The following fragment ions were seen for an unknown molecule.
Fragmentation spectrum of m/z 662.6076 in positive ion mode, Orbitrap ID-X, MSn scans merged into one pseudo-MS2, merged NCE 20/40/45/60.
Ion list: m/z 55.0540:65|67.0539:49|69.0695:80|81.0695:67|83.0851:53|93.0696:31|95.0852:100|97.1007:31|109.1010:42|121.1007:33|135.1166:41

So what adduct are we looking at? [M]+
Formula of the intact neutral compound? C42H80NO4+
Best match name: 2,3-di(octadec-9-enoyloxy)propyl-trimethylazanium
Structure, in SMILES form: CCCCCCCCC=CCCCCCCCC(=O)OCC(C[N+](C)(C)C)OC(=O)CCCCCCCC=CCCCCCCCC
